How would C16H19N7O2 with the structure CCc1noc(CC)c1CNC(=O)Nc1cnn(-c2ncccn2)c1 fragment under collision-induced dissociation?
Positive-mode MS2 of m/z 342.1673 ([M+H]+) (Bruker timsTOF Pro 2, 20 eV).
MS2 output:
110.0603 162
126.0920 474
138.0917 99
188.0574 999
205.0838 80
217.0840 940
342.1684 273
